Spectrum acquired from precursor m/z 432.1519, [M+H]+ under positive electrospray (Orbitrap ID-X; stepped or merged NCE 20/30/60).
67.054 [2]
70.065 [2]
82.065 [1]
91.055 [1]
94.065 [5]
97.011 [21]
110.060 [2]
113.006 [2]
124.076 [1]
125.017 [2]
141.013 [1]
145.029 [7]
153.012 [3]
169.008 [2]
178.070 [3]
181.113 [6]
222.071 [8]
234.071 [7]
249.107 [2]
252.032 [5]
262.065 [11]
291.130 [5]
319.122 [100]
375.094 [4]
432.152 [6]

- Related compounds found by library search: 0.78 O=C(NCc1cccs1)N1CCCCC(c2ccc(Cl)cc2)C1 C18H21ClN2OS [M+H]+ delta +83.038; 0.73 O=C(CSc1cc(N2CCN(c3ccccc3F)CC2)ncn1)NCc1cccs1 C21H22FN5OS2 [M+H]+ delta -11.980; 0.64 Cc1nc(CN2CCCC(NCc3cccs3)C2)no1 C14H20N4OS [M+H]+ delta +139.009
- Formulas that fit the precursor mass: C18H24F6NO2P (-0.6 ppm), C20H25N5O2S2 (-0.8 ppm), C11H25F4N5O6S (-3.6 ppm), C16H27F2NO8S (+4.8 ppm); 95 CHNOPSFCl formulas within 5 ppm
- Formula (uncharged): C20H25N5O2S2
- Structure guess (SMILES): O=C(CSc1ccc(N2CCCC(C(=O)NC3CC3)C2)nn1)NCc1cccs1
- Library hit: N-CYCLOPROPYL-1-{6-[({[(THIOPHEN-2-YL)METHYL]CARBAMOYL}METHYL)SULFANYL]PYRIDAZIN-3-YL}PIPERIDINE-3-CARBOXAMIDE
